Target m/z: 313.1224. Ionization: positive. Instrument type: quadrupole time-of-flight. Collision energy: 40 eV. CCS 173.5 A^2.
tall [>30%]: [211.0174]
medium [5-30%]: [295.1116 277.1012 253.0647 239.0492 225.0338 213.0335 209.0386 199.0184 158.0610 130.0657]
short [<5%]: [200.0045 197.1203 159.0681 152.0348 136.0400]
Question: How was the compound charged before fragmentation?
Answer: [M+H]+
Question: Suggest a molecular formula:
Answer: C14H20N2O4S
Question: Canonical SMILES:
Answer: NS(=O)(=O)c1ccc(N2CCCCCCC2)c(C(=O)O)c1
